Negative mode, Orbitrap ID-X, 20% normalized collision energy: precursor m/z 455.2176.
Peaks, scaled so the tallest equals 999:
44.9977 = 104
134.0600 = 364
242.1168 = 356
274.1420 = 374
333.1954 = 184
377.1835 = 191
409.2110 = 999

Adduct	[M+HCOO]-
Formula	C24H30N2O4
Smiles	COC(=O)C(CC(C)C)NC(=O)C(Cc1ccccc1)NC(=O)c1ccc(C)cc1
